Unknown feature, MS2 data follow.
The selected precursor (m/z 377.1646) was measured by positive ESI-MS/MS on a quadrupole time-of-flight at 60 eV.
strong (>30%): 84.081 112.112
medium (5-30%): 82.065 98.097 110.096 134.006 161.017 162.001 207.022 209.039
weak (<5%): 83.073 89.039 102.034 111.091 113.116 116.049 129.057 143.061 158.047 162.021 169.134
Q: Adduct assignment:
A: [M+H]+
Q: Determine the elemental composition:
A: C18H24N4O3S
Q: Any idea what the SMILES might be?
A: CCN1CCCC1CN(C)C(=O)c1nccc2c(S(N)(=O)=O)cccc12
